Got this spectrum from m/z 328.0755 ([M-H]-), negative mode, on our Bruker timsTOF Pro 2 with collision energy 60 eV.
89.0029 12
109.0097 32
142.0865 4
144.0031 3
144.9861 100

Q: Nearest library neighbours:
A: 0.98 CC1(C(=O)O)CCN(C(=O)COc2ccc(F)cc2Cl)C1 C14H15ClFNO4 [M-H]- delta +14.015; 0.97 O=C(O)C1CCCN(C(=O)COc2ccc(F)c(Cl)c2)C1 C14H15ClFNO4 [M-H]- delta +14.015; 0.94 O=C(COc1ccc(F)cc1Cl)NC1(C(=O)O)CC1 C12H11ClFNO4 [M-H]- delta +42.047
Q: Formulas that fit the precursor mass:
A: C15H17ClFNO4 (-0.7 ppm), C17H16NO4P (+3.3 ppm), C10H20ClN3O5S (+4.7 ppm), C11H21ClFN3OS2 (+8.9 ppm); 71 CHNOPSFCl formulas within 10 ppm
Q: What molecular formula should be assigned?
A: C15H17ClFNO4
Q: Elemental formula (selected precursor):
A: C15H16ClFNO4-
Q: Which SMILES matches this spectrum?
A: CC1CN(C(=O)COc2ccc(F)c(Cl)c2)CC1(C)C(=O)O
